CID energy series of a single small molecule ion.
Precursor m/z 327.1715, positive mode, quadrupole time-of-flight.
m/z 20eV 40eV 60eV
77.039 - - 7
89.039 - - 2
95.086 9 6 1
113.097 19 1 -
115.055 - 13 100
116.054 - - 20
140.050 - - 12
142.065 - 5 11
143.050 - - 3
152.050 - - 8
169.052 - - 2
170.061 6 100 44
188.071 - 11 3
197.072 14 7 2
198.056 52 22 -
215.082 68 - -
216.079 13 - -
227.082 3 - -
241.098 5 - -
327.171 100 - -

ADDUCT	[M+H]+
FORMULA	C19H22N2O3
SMILES	c1ccc(Oc2ccc(C(=O)NC(C)C3CCOCC3)nc2)cc1
